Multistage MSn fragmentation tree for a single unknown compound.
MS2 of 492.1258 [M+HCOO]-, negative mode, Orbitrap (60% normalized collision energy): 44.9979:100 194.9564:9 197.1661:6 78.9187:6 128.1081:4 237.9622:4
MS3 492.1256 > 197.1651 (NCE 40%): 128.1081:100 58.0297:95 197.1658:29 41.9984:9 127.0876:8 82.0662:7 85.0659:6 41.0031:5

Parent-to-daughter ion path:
C21H27BrN5O4- -(C10H6BrN3O3)-> C11H21N2O-
Q: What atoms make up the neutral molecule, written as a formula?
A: C20H26BrN5O2
Q: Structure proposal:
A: CCCC(C)NC(=O)C1CCCN(C(=O)c2ccc(Br)cc2-n2cncn2)C1
